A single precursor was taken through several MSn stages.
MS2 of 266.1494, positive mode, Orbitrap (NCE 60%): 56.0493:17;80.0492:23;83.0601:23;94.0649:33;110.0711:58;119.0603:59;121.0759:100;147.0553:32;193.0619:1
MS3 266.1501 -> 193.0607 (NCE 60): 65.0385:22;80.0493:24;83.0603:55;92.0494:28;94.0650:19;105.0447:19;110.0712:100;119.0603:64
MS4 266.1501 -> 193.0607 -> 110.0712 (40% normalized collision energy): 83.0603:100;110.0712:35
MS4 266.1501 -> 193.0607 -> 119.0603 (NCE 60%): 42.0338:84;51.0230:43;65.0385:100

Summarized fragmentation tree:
C13H20N3O3+ -(C4H11N)-> C9H9N2O3+ -(C2H2O3)-> C7H7N2+
What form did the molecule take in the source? [M+H]+. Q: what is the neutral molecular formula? C13H19N3O3. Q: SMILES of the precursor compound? Cn1cc(C2C(C(=O)O)CC(=O)N2C(C)(C)C)cn1. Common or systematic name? 1-tert-butyl-2-(1-methyl-1H-pyrazol-4-yl)-5-oxopyrrolidine-3-carboxylic acid.
